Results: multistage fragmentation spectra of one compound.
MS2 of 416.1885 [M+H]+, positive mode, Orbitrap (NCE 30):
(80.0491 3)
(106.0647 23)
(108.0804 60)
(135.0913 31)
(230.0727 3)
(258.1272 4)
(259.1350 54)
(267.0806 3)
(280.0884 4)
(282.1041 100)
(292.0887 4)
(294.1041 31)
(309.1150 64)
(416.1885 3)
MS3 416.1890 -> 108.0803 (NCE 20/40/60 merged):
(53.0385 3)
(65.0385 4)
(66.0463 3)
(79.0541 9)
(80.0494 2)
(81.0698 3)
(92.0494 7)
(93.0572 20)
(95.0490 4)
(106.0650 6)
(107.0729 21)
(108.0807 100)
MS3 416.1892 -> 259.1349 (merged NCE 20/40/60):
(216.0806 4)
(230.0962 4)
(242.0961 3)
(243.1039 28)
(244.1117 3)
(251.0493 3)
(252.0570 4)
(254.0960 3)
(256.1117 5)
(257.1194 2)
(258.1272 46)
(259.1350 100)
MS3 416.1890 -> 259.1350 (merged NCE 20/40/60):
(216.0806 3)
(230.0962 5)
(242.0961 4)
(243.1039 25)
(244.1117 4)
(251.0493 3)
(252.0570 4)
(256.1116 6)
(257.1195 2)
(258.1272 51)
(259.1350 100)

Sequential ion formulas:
C26H27ClN3+ -(C19H17ClN2)-> C7H10N+
C26H27ClN3+ -(C7H10ClN2)-> C19H17N+
C26H27ClN3+ -(C7H10ClN2)-> C19H17N+
Q: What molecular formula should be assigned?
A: C26H26ClN3
Q: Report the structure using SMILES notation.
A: c12cc(Cl)ccc1C(=C1CCN(Cc3cncc(C)c3)CC1)c1ncccc1CC2
Q: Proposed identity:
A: Rupatadine
